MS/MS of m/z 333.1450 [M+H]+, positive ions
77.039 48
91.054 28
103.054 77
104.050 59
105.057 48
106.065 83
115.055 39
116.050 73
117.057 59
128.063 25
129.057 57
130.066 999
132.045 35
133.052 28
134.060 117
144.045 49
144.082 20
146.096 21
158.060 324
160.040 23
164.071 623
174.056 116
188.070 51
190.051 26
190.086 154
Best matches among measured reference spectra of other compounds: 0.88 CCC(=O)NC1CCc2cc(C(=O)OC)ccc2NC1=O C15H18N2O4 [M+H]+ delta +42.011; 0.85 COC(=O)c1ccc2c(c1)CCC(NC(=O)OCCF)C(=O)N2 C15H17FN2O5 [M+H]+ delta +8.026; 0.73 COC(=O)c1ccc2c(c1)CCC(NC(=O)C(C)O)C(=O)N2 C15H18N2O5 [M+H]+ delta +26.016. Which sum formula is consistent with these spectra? C17H20N2O5. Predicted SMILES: O(C)C(=O)c1ccc2c(c1)CCC(NC(=O)OCC1CC1)C(=O)N2. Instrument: Bruker timsTOF Pro 2. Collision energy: 60 eV. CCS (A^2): 182.3.
